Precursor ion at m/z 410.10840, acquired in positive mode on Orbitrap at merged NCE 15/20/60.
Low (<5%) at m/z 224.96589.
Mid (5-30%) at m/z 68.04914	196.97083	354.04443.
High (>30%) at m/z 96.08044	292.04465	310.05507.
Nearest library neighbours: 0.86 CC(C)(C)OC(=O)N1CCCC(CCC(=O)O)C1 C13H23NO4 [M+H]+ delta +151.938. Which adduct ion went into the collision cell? [M+H]+. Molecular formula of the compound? C18H24BrN3O3. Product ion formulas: 310.05507 C13H17BrN3O+, 292.04465 C13H15BrN3+, 196.97083 C7H6BrN2+, 96.08044 C6H10N+, 68.04914 C4H6N+. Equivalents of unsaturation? 8. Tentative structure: CC(C)(C)OC(=O)N1C2CCC(C2)C1C(=O)Nc1ccc(Br)cc1N.
